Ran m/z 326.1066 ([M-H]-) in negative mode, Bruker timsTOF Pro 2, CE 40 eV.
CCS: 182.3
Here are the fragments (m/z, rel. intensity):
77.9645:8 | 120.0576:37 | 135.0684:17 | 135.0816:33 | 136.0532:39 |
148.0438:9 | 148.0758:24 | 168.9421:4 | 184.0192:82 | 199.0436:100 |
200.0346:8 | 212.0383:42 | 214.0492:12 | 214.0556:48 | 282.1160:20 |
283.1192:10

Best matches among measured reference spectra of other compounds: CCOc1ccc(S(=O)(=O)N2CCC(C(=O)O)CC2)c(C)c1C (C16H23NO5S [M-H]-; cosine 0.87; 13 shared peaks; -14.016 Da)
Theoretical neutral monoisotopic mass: 327.1140
Which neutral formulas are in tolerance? C15H21NO5S (-0.5 ppm), C11H17F4N5S (-0.6 ppm), C8H18F5N5OS (-4.1 ppm), C16H23ClNO2P (-4.9 ppm); 49 CHNOPSFCl formulas within 10 ppm
What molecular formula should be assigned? C15H21NO5S
Best-matching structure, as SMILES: C1CN(S(=O)(=O)c2cc(C)c(OC)cc2C)CCC1C(=O)O
